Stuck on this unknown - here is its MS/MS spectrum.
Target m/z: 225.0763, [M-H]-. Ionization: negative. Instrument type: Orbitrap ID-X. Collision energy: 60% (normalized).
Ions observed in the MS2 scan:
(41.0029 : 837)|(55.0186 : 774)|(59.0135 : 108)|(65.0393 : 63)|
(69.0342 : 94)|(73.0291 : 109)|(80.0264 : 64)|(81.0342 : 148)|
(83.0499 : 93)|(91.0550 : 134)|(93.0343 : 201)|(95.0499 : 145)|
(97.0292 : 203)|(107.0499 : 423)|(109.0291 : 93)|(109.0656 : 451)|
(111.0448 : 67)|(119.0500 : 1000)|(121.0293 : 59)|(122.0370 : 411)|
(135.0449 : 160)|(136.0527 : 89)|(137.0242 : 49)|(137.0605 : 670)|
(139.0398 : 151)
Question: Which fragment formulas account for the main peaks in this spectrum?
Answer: 137.0605 C8H9O2-, 119.0500 C8H7O-, 109.0656 C7H9O-, 55.0186 C3H3O-, 41.0029 C2HO-
Question: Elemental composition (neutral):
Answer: C11H14O5
Question: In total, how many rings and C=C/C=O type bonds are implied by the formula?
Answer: 5
Question: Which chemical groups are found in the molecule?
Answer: phenol, alcohol
Question: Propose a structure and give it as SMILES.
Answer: Cc1c(O)c2c(oc1=O)C(C)(O)C(C)OC2
